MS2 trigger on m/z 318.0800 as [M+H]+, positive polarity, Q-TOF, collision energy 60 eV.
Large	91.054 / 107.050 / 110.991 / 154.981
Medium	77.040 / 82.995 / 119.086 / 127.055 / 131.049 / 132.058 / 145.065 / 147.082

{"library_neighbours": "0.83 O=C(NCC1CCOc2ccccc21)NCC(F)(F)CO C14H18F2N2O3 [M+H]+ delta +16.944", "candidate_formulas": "C14H9F2N5O2 (+0.9 ppm), C16H15NO4S (+1.7 ppm), C16H16ClN3S (-8.3 ppm); 57 CHNOPSFCl formulas within 10 ppm", "formula": "C16H15NO4S", "groups": "carboxylic acid; amide; benzene ring; thiophene", "smiles": "O=C(O)c1ccc(C(=O)NCC2CCOc3ccccc32)s1"}
